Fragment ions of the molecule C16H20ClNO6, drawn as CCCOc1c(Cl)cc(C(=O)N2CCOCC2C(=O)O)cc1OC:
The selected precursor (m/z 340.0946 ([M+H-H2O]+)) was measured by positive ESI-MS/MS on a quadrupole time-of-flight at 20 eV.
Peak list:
174.0692 : 47
185.0023 : 26
227.0477 : 100 <C11H12ClO3+>
CCS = 184.9
